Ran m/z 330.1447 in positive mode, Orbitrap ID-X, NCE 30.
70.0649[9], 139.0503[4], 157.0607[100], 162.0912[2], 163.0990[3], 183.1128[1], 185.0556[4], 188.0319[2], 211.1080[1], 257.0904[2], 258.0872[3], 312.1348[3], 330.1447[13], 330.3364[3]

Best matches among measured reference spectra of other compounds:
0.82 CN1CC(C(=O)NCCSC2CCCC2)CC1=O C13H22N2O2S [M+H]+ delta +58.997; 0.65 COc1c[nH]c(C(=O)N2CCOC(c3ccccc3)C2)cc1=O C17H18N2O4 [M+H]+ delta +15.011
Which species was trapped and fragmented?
[M+H]+
Neutral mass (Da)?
329.1376
Identify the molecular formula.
C17H19N3O4
Peak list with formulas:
139.0503 C6H7N2O2+; 70.0649 C4H8N+
How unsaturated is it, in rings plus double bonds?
10
Output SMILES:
CCC1CN(C(=O)c2nc(OC)cc(OC)n2)c2ccccc2O1
